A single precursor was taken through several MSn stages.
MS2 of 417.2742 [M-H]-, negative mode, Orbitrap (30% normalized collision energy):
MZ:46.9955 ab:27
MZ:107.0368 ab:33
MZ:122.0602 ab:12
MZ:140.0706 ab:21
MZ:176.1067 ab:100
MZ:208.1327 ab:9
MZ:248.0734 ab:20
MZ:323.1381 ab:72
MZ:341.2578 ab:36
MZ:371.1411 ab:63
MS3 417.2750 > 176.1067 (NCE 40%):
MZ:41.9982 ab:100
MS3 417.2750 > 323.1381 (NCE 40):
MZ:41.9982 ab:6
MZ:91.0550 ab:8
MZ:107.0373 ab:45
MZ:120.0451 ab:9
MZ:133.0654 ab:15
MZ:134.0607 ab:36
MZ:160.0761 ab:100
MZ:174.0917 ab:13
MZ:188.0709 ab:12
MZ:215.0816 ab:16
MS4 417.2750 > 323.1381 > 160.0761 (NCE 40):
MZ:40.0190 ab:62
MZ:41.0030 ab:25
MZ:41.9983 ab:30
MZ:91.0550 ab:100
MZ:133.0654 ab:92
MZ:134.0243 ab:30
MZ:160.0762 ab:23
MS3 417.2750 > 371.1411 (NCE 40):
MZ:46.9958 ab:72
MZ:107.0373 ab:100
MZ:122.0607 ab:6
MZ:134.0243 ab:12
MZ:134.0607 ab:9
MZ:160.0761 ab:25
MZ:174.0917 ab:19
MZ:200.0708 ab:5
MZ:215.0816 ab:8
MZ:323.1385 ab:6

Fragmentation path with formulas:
C24H37N2O4- -(C13H23NO3)-> C11H14NO-
C24H37N2O4- -(CH18O)-> C23H19N2O3-
What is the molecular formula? C24H38N2O4. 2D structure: COC(=O)C(CC(C)C)NC(=O)C(CC(C)C)NC(=O)c1ccc(C(C)(C)C)cc1.
